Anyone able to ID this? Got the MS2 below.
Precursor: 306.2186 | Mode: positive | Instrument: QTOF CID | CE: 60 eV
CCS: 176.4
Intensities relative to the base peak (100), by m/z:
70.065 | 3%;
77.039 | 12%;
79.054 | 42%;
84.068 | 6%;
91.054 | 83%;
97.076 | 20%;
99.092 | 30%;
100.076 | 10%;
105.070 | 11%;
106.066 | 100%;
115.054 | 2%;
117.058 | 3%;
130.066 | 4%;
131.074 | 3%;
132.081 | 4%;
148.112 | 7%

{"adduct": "[M+H]+", "formula": "C17H27N3O2", "smiles": "CC(C)NC(=O)C(c1ccccc1)N1CCN(CCO)CC1"}
